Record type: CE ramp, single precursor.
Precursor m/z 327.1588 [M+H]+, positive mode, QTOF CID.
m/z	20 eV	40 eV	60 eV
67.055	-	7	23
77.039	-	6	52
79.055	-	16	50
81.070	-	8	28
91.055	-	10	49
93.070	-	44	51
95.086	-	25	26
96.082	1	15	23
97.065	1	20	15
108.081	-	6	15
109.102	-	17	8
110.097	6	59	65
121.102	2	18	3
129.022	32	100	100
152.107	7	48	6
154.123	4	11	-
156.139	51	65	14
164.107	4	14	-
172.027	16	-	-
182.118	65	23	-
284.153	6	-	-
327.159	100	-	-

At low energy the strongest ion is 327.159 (C15H24ClN4O2+), but at high energy 129.022 (C5H6ClN2+) outgrows it.
Q: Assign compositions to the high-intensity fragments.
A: 182.118 C10H16NO2+, 172.027 C6H7ClN3O+, 164.107 C10H14NO+, 156.139 C9H18NO+, 154.123 C9H16NO+, 152.107 C9H14NO+, 129.022 C5H6ClN2+, 121.102 C9H13+
Q: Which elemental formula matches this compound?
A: C15H23ClN4O2
Q: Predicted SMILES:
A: Cn1cc(Cl)c(CNC(=O)N2CCCC3(CCOCC3)C2)n1
Q: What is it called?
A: N-[(4-chloro-1-methyl-1H-pyrazol-3-yl)methyl]-9-oxa-2-azaspiro[5.5]undecane-2-carboxamide
